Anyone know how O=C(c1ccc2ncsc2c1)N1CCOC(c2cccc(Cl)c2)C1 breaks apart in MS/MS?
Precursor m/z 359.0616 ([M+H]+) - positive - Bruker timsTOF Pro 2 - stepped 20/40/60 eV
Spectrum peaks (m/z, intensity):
90.035[2]
106.996[2]
134.007[43]
162.002[100]
206.028[3]
236.054[2]
272.030[9]
341.052[3]
359.063[46]
CCS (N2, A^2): 187.6
